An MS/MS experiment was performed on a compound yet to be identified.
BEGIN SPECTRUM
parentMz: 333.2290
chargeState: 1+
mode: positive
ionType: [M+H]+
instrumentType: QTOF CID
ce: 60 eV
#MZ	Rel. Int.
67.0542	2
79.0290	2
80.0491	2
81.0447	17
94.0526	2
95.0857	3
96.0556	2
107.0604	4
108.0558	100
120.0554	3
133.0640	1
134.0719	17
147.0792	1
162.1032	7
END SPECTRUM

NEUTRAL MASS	332.2212
PRECURSOR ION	C18H29N4O2+
FORMULA	C18H28N4O2
RDBE	7
GROUPS	amide, alcohol, aniline nitrogen, piperidine
SMILES	CN(C(=O)C(O)C1CCCCC1)C1CCN(c2cccnn2)CC1
NAME	2-cyclohexyl-2-hydroxy-N-methyl-N-[1-(pyridazin-3-yl)piperidin-4-yl]acetamide
